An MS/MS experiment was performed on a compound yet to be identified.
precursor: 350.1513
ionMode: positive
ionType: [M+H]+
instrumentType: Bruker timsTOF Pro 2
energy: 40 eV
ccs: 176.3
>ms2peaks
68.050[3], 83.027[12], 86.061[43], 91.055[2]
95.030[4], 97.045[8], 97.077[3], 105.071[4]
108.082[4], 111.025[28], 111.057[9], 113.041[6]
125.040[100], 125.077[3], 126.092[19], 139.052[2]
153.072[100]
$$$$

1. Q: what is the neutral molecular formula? C17H20FN3O4
2. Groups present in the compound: amide; alcohol; benzene ring; pyrrolidine; aryl fluoride
3. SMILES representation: CCC(Oc1ccccc1F)C(=O)N1CC(O)CC1c1nc(C)no1
